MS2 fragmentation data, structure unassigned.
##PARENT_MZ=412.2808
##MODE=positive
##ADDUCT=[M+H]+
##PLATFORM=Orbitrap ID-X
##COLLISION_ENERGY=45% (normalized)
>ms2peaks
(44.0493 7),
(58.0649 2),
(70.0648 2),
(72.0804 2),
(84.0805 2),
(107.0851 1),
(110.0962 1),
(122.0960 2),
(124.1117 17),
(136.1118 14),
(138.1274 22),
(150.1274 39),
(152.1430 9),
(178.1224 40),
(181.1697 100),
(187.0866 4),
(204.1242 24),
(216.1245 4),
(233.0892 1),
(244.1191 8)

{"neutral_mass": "411.2747", "precursor_ion": "C22H34N7O+", "fragments": "204.1242 C10H14N5+, 181.1697 C11H21N2+, 178.1224 C11H16NO+, 152.1430 C10H18N+, 150.1274 C10H16N+, 138.1274 C9H16N+, 136.1118 C9H14N+, 124.1117 C8H14N+", "formula": "C22H33N7O", "rdbe": "10", "groups": "amide, tertiary amine, piperidine, pyrazole, pyrimidine", "smiles": "Cc1cc(C)nc(-n2nc(C)cc2NC(=O)CN2CCCC3(CCN(C)CC3)C2)n1"}
